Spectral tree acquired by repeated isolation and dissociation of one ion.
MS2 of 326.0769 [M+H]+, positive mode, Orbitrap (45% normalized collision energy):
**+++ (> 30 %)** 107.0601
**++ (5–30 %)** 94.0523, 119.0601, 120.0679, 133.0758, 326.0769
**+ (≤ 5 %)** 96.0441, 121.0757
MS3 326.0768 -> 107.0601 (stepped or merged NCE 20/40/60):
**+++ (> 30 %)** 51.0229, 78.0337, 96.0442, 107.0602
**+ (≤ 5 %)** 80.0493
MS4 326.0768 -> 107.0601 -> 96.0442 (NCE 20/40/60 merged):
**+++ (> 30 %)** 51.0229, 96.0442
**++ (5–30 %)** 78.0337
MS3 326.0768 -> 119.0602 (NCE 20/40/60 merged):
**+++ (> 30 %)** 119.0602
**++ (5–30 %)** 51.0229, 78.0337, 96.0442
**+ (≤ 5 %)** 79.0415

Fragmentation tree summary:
C14H14F2N3O2S+ -(C8H7F2NO2S)-> C6H7N2+
C14H14F2N3O2S+ -(C7H7F2NO2S)-> C7H7N2+
- Determine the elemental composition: C14H13F2N3O2S
- Report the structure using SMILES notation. O=S(=O)(NC1CN(c2ccccn2)C1)c1cc(F)cc(F)c1
